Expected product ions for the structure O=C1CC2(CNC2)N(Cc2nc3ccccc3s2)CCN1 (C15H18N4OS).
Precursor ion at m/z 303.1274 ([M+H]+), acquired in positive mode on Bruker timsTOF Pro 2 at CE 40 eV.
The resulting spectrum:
x: [71.061, 83.061, 86.061, 110.060, 136.022, 148.022, 151.087, 162.037, 163.036, 174.037, 189.048, 200.047, 201.049, 259.077, 268.090]
intensity: [12.3, 29.2, 55.9, 14.0, 72.1, 89.5, 100.0, 29.4, 12.3, 15.4, 35.0, 21.3, 21.7, 28.1, 11.6]
